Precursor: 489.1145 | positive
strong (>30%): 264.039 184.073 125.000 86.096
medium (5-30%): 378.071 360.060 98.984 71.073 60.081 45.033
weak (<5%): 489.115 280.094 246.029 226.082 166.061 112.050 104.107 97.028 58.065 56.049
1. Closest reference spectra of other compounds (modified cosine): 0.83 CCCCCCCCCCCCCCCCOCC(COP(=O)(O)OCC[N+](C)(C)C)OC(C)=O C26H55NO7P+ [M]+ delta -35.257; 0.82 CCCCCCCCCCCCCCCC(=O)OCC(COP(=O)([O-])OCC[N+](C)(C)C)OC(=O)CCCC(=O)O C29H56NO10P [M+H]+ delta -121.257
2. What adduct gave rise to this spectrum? [M]+
3. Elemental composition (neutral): C14H27N4O11P2+
4. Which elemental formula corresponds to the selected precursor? C14H27N4O11P2+
5. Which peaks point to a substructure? 184.073 = phosphocholine head group; 60.081 = protonated trimethylamine
6. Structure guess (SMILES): C[N+](C)(C)CCOP(=O)(O)OP(=O)(O)OCC1OC(n2ccc(N)nc2=O)C(O)C1O
7. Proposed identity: CDP-choline
8. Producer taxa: Homo sapiens, Caenorhabditis elegans
9. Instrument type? Orbitrap ID-X, MSn scans merged into one pseudo-MS2
10. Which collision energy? merged NCE 20/30/40/60
